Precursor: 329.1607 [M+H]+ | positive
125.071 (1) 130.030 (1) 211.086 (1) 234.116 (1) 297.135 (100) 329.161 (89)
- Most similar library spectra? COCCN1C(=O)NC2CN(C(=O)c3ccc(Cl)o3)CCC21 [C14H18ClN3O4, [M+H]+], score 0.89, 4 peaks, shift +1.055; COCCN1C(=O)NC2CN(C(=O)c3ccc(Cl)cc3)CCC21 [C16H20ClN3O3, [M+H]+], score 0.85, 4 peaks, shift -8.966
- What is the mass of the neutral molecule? 328.1535
- Best-fit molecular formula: C17H20N4O3
- Composition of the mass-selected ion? C17H21N4O3+
- 2D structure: COCCN1C(=O)NC2CN(C(=O)c3cccc(C#N)c3)CCC21
- MS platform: Orbitrap ID-X
- Energy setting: NCE 15
